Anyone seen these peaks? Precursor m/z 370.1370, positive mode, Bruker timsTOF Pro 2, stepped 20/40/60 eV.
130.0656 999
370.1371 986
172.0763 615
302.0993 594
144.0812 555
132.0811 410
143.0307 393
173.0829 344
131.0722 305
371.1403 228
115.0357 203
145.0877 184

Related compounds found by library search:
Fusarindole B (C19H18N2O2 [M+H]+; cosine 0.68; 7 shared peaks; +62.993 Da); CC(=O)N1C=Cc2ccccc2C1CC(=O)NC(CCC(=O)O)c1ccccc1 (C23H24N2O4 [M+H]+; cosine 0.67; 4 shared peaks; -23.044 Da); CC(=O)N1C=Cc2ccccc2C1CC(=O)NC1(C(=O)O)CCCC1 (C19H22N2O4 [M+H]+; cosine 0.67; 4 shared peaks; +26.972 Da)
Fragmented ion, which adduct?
[M+H]+
Formula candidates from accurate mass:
C12H24FN5O3S2 (-2.0 ppm), C20H17F2N3O2 (+2.3 ppm), C14H19F4N3O4 (-3.9 ppm); 96 CHNOPSFCl formulas within 10 ppm
Elemental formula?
C20H17F2N3O2
Molecular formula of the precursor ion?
C20H18F2N3O2+
Assigned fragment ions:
302.0993 C17H14F2NO2+; 144.0812 C10H10N+; 130.0656 C9H8N+
Give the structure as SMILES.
O=C(COc1ccc(F)cc1F)N1CC(n2cccn2)Cc2ccccc21
